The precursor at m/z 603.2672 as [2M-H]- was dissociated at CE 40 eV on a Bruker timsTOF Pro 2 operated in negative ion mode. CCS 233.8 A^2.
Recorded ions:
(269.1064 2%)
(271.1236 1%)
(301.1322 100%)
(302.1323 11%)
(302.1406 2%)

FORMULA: C15H18N4O3
SMILES: COC1CC(CO)N(C(=O)c2cccc(-c3ncn[nH]3)c2)C1
